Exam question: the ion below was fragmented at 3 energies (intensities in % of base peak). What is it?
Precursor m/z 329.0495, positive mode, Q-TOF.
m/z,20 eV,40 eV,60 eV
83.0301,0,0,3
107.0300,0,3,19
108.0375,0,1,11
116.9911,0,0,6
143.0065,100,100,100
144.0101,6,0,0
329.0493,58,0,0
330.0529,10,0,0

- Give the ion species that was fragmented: [M+H]+
- Give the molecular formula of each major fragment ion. 143.0065 C7H5ClF+, 108.0375 C7H5F+, 107.0300 C7H4F+
- Which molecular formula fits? C17H10ClFN2O2
- Elucidated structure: Fc1ccc(Cn2cnc3c(oc4ccccc43)c2=O)c(Cl)c1
